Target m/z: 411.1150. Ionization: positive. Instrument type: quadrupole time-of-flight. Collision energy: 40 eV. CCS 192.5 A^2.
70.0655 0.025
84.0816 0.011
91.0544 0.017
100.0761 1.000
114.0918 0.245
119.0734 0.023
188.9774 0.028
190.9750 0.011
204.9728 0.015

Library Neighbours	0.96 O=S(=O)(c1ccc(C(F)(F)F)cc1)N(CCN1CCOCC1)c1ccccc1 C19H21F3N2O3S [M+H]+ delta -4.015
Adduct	[M+H]+
Candidate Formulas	C14H26ClF2O7P (+1.1 ppm), C19H23ClN2O4S (+2.5 ppm), C16H21ClF2N2O6 (+5.1 ppm); 218 CHNOPSFCl formulas within 10 ppm
Formula	C19H23ClN2O4S
Precursor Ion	C19H24ClN2O4S+
Fragments	114.0918 C6H12NO+; 100.0761 C5H10NO+
Smiles	COc1ccc(S(=O)(=O)N(CCN2CCOCC2)c2ccccc2)cc1Cl
